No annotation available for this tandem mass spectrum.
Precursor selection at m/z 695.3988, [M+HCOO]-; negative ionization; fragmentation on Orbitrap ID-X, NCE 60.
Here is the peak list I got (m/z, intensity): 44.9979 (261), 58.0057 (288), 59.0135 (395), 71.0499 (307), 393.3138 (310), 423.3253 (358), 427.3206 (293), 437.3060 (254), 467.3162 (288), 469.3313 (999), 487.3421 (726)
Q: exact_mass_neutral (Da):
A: 650.4030
Q: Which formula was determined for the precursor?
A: C37H59O12-
Q: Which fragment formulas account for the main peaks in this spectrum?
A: 487.3421 C30H47O5-; 469.3313 C30H45O4-; 427.3206 C28H43O3-; 423.3253 C29H43O2-; 393.3138 C28H41O-; 71.0499 C4H7O-; 59.0135 C2H3O2-; 58.0057 C2H2O2-
Q: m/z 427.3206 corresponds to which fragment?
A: C28H43O3-
Q: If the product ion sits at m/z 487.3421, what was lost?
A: C7H12O7
Q: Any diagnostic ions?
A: 59.0135 = acetate or sugar cross-ring ion
Q: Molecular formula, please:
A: C36H58O10
Q: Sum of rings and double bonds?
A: 8
Q: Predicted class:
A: Lipids and lipid-like molecules > Prenol lipids > Terpene glycosides
Q: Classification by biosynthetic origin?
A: Terpenoids / Triterpenoids
Q: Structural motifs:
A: ester; alcohol; glycoside
Q: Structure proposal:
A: CC1CCC2(C(=O)OC3OC(CO)C(O)C(O)C3O)CCC3(C)C(=CCC4C5(C)CC(O)C(O)C(C)(C)C5CCC43C)C2C1(C)O
